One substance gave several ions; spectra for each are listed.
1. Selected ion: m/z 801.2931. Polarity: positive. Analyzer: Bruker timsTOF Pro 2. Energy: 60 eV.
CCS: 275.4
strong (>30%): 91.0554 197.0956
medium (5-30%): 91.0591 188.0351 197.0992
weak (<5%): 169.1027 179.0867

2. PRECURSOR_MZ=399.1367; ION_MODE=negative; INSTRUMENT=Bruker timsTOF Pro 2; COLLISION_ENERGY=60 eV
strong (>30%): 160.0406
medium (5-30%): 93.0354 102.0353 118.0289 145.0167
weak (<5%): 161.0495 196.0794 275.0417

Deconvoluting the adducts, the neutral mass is 400.1429 from 801.2931 as [2M+H]+; 400.1440 from 399.1367 as [M-H]-.
1. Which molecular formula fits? C24H20N2O4
2. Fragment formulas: from the [M-H]- precursor, 160.0406 C9H6NO2-; 145.0167 C8H3NO2-; 118.0289 C7H4NO-; 102.0353 C7H4N-; 93.0354 C6H5O-
3. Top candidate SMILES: COc1ccccc1C(NC(=O)c1ccc2c(c1)C(=O)N(C)C2=O)c1ccccc1
